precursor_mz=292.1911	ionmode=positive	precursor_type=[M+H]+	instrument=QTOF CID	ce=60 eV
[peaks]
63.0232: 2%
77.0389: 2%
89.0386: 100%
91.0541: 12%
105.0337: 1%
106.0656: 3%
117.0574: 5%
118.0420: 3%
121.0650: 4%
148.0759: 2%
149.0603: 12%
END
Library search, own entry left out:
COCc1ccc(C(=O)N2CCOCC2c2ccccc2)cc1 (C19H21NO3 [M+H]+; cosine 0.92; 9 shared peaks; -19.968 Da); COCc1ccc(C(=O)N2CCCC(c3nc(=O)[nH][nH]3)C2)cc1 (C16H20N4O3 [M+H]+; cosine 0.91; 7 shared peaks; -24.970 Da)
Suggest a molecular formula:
C17H25NO3
What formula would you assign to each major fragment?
149.0603 C9H9O2+; 121.0650 C8H9O+; 117.0574 C8H7N+; 106.0656 C7H8N+; 91.0541 C7H7+; 89.0386 C7H5+
Which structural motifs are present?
amide; methoxy; benzene ring
Candidate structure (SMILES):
COCc1ccc(C(=O)N(C(C)C)C2CCOCC2)cc1
